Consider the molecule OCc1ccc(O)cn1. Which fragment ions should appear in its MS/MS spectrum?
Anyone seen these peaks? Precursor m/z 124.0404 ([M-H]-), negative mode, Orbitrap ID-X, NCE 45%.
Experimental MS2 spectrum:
- TALL, > 30 %: 96.0452 [C5H6NO-]
- MEDIUM, 5–30 %: 51.0237 64.0189 [C4H2N-] 78.0346 [C5H4N-] 94.0295 [C5H4NO-] 106.0295 [C6H4NO-] 124.0401 [C6H6NO2-]
- SHORT, ≤ 5 %: 52.0189 65.9981 66.0346 [C4H4N-]
